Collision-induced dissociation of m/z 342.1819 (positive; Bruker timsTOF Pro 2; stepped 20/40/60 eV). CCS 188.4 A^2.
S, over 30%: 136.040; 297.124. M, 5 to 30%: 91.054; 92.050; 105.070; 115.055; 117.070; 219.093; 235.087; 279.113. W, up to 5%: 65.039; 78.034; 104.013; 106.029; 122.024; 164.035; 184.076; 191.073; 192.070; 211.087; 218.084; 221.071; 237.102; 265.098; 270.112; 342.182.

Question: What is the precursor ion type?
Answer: [M+H]+
Question: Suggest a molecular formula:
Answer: C19H23N3O3
Question: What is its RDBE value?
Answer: 10
Question: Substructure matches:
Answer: ester, amide, methoxy, tertiary amine, benzene ring, pyridine
Question: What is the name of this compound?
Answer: methyl 6-{[2-(dimethylamino)-2-(4-methylphenyl)ethyl]carbamoyl}pyridine-2-carboxylate
Question: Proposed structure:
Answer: COC(=O)c1cccc(C(=O)NCC(c2ccc(C)cc2)N(C)C)n1
